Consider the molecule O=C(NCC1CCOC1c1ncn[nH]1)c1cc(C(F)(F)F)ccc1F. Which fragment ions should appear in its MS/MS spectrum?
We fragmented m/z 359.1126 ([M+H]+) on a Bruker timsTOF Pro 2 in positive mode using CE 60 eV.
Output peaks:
big peaks:
122.0720, 163.0171, 191.0120
mid-size peaks:
78.0341, 82.0402, 83.0490, 95.0608
small peaks:
107.0478, 120.0560, 121.0635, 124.0875, 134.0719, 152.0828
